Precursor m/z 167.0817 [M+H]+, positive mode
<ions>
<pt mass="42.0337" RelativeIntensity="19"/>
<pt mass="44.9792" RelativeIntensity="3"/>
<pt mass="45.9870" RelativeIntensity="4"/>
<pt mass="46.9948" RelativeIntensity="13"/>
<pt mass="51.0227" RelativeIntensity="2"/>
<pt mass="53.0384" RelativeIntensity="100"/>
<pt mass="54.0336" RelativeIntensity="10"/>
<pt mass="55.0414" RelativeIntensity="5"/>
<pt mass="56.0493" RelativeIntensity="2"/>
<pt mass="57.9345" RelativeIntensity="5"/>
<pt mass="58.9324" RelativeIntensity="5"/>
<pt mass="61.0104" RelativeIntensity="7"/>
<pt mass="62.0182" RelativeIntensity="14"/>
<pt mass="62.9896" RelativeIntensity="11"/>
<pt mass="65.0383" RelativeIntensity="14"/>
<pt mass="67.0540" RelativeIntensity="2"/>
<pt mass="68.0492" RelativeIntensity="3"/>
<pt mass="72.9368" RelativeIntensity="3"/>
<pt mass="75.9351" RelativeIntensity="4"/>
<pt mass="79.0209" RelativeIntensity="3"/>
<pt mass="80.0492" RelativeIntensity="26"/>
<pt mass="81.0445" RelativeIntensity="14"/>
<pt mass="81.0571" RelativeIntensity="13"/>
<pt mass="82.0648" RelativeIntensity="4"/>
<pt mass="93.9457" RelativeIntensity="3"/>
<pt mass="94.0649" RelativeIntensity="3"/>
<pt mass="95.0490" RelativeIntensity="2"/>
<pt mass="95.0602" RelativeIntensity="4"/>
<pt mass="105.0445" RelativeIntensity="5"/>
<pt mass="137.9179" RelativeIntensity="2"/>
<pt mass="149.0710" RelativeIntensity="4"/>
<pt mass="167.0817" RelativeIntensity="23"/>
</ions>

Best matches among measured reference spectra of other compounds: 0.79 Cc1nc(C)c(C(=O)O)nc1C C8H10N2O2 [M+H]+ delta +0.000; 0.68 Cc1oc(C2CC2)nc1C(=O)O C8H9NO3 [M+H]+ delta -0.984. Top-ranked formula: C8H10N2O2. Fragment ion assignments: 149.0710 C8H9N2O+, 105.0445 C6H5N2+, 95.0602 C5H7N2+, 81.0445 C4H5N2+. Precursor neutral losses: H2O (water) to 149.0710. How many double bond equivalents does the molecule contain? 5. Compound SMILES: n1c(C(=O)O)cc(C2CC2)n1C. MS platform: Orbitrap ID-X. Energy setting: 60% (normalized).
